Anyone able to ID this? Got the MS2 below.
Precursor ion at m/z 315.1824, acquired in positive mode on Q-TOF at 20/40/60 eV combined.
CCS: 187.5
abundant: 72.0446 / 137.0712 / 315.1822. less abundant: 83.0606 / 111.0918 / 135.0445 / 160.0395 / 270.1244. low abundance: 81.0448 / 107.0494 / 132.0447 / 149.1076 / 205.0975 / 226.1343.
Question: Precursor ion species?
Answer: [M+H]+
Question: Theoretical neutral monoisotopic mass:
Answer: 314.1743
Question: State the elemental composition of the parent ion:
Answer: C17H23N4O2+
Question: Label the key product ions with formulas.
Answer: 270.1244 C15H16N3O2+, 137.0712 C7H9N2O+, 72.0446 C3H6NO+
Question: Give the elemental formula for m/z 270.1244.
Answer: C15H16N3O2+
Question: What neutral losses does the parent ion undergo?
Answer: C2H7N (dimethylamine or ethylamine) to 270.1244
Question: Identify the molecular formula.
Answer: C17H22N4O2
Question: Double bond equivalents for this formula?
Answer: 9
Question: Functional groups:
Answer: amide; benzene ring; pyrazole
Question: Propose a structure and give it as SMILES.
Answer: C(=O)(c1ccc(NC(=O)c2cc(CC)nn2C)cc1C)N(C)C
